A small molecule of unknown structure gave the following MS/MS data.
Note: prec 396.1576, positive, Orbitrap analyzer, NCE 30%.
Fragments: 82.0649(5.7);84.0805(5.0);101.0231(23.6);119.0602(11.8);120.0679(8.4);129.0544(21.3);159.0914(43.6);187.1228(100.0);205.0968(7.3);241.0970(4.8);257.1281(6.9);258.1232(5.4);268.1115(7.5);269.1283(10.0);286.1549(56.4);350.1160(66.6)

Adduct [M+H]+ -> M = 396.1576 - 1.0073 = 395.1503 Da
Taking C18H25N3O5S from the 64 candidates at 5 ppm (-3.0 ppm error, RDBE 8).
Annotated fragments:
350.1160 C16H20N3O4S+, loss of ethanol (C2H6O)
286.1549 C16H20N3O2+, loss of C2H6O3S
187.1228 C12H15N2+, loss of C6H11NO5S
159.0914 C10H11N2+, loss of C8H15NO5S
129.0544 C6H9O3+, loss of C12H17N3O2S
119.0602 C7H7N2+, loss of C11H19NO5S
101.0231 C4H5O3+, loss of C14H21N3O2S
Candidate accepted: CCOC(=O)CCC(=O)N1CCC(N2c3ccccc3N(C)S2(=O)=O)CC1, C18H25N3O5S.
